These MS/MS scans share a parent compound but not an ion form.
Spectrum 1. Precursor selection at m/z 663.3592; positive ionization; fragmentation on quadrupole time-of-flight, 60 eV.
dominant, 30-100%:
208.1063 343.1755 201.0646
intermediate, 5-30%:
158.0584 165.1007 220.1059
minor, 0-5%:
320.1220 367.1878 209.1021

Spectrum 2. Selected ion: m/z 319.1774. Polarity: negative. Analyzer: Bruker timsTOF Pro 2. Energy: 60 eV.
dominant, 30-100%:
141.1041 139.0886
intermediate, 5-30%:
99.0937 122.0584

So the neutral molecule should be 320.1850 from 663.3592 as [2M+Na]+, 320.1847 from 319.1774 as [M-H]-.
formula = C16H24N4O3
fragments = from the [M-H]- precursor, 141.1041 C7H13N2O-; 139.0886 C7H11N2O-; 99.0937 C5H11N2-
smiles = CC(=O)NC1CCCN(C(=O)NCc2c(C)cc(C)[nH]c2=O)C1
name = N-[(4,6-dimethyl-2-oxo-1,2-dihydropyridin-3-yl)methyl]-3-acetamidopiperidine-1-carboxamide
